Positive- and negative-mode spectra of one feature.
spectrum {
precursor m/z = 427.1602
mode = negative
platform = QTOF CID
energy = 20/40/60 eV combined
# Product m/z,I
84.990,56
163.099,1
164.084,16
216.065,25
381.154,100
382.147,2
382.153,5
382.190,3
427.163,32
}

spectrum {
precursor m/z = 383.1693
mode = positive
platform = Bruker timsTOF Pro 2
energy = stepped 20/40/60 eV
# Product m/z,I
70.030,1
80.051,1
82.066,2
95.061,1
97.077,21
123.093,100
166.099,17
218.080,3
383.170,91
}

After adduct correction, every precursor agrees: 382.1620 from 427.1602 as [M+HCOO]-, 382.1620 from 383.1693 as [M+H]+.
Which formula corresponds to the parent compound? C18H21F3N4O2
Can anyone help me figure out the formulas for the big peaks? from the [M+H]+ precursor, 97.077 C5H9N2+
Elucidated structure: Cc1nn(C)cc1C(C)NC(=O)NC1(c2cccc(OC(F)(F)F)c2)CC1
